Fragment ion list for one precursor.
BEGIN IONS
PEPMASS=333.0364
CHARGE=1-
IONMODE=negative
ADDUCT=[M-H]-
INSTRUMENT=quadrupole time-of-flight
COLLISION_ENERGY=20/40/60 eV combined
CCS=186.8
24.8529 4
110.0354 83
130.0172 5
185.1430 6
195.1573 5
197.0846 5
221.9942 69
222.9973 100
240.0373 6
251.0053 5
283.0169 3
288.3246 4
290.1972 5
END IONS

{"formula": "C12H10ClF3N4O2", "groups": "amide; aniline nitrogen; benzene ring; trifluoromethyl; aryl chloride", "smiles": "Nc1nnc(CCNC(=O)c2cc(Cl)cc(C(F)(F)F)c2)o1"}
